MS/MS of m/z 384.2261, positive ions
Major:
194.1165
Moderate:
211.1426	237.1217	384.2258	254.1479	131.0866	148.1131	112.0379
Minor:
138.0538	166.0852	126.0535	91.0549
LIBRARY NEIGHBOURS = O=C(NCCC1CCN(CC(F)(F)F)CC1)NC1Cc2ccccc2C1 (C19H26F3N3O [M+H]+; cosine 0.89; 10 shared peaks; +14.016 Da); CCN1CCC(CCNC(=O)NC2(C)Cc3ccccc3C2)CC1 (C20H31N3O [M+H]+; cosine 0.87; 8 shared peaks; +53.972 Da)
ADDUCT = [M+H]+
FORMULA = C20H28F3N3O
FRAGMENTS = 254.1479 C10H19F3N3O+, 237.1217 C10H16F3N2O+, 211.1426 C9H18F3N2+, 194.1165 C9H15F3N+, 112.0379 C3H5F3N+
SMILES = CC1(NC(=O)NCCC2CCN(CC(F)(F)F)CC2)Cc2ccccc2C1
INSTRUMENT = Bruker timsTOF Pro 2
COLLISION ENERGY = stepped 20/40/60 eV
CCS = 181.6
